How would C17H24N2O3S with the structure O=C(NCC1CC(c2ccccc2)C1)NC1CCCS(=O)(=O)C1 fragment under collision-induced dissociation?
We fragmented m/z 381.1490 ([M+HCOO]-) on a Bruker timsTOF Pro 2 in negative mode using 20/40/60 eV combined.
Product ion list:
**Minor (<5%)** 229.1347 [C14H17N2O-]	148.0441 [C5H10NO2S-]
**Moderate (5-30%)** 203.1190 [C12H15N2O-]	381.1495	93.0018 [C2H5O2S-]	131.0168 [C5H7O2S-]	78.9863 [CH3O2S-]
**Major (>30%)** 335.1441 [C17H23N2O3S-]
